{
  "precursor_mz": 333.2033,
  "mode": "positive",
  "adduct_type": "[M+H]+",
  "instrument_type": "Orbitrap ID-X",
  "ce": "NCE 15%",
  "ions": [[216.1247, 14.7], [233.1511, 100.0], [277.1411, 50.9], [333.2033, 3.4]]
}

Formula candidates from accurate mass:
C16H24N6O2 (-0.2 ppm), C8H26ClFN10O (-1.0 ppm), C11H25ClN10 (+2.4 ppm), C13H25FN6O3 (-3.6 ppm); 13 CHNOPSFCl formulas within 5 ppm
Elemental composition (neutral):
C16H24N6O2
What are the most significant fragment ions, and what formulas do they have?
277.1411 C12H17N6O2+, 233.1511 C11H17N6+, 216.1247 C11H14N5+
Resolved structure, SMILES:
Cc1nnc2c(N3CCC(NC(=O)OC(C)(C)C)CC3)nccn12
Name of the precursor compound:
tert-butyl n-(1-{3-methyl-[1,2,4]triazolo[4,3-a]pyrazin-8-yl}piperidin-4-yl)carbamate
